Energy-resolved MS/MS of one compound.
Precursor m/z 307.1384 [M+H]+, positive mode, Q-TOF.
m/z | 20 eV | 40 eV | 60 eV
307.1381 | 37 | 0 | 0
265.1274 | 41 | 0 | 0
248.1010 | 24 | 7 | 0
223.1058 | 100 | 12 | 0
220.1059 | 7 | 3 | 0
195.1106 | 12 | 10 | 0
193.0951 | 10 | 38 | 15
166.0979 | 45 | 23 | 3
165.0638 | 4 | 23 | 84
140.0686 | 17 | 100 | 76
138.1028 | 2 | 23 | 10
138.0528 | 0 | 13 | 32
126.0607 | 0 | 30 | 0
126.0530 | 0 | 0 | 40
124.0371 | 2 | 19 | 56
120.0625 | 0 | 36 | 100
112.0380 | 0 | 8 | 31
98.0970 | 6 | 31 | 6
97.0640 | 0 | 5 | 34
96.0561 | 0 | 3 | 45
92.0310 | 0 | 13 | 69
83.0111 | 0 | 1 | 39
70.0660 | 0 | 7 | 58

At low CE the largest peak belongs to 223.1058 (C9H14F3N2O+); by high CE, 120.0625 (C5H8F2N+) is largest.
{"fragments": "265.1274 C10H16F3N4O+; 223.1058 C9H14F3N2O+; 195.1106 C8H14F3N2+; 193.0951 C8H12F3N2+; 166.0979 C8H12N3O+; 165.0638 C6H8F3N2+; 140.0686 C5H9F3N+; 138.1028 C7H12N3+", "formula": "C12H17F3N4O2", "smiles": "Cc1nc(C(=O)N2CC(C)N(CC(F)(F)F)C(C)C2)no1"}
